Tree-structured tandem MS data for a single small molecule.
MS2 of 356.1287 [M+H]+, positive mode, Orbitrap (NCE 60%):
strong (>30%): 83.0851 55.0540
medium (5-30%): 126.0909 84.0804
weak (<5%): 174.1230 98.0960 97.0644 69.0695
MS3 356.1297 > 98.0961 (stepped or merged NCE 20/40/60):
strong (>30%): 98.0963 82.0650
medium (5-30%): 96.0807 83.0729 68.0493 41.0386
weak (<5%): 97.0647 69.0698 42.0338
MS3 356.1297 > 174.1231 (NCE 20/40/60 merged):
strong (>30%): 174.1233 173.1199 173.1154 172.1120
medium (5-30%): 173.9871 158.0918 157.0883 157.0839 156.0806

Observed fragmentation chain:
C17H24Cl2N3O+ -(C11H12Cl2N2O)-> C6H12N+
Question: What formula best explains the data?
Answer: C17H23Cl2N3O
Question: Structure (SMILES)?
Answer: CC1CCN(C(=O)N2CCN(c3cc(Cl)ccc3Cl)CC2)CC1
